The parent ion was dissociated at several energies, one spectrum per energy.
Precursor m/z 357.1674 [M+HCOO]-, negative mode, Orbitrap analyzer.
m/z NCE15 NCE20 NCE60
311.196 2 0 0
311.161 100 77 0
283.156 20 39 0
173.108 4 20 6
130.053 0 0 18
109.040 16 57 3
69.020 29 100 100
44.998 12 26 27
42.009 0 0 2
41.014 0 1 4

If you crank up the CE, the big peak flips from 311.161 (C16H19N6O-) to 69.020 (CHN4-).
Fragments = 311.161 C16H19N6O-, 173.108 C11H13N2-, 130.053 C8H6N2-, 69.020 CHN4-
Formula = C16H20N6O
Smiles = CC(C)n1ccc2c(NC(=O)CCCn3cnnn3)cccc21
